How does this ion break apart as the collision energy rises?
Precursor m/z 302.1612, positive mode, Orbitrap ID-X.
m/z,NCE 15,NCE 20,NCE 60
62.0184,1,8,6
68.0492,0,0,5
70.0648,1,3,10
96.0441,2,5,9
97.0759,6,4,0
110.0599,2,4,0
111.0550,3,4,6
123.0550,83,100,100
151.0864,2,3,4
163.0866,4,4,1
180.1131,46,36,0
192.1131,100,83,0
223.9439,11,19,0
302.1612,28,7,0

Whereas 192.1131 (C10H14N3O+) is the most intense fragment under gentle conditions, 123.0550 (C6H7N2O+) prevails under harsh ones.
Adduct: [M+H]+
Formula: C15H19N5O2
Smiles: Cc1ccc(OC2CCN(C(=O)c3c(C)n[nH]c3C)C2)nn1
